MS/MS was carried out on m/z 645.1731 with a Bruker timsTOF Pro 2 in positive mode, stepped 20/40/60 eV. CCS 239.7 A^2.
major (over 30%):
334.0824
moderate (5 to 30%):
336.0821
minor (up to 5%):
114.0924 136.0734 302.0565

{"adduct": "[2M+Na]+", "formula": "C15H18ClNO4", "smiles": "COCC1(C(=O)O)CCCN1C(=O)c1cccc(Cl)c1C"}
